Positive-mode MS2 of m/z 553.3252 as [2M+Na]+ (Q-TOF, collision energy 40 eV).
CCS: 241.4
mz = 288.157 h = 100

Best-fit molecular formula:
C15H23NO3
Composition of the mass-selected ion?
C30H46N2NaO6+
For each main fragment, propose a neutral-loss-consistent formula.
288.157 C15H23NNaO3+
